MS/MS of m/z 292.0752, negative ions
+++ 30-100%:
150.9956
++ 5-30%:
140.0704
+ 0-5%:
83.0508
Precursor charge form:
[M-H]-
Neutral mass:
293.0819
Formula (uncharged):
C15H16ClNO3
Proposed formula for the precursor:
C15H15ClNO3-
What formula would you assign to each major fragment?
150.9956 C8H4ClO-; 140.0704 C7H10NO2-
Calc. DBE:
8
Structure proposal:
C1(C(CO)CNC(=O)c2oc3ccccc3c2Cl)CC1
Instrument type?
Bruker timsTOF Pro 2
Which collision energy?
20 eV
Collision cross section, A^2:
170.7
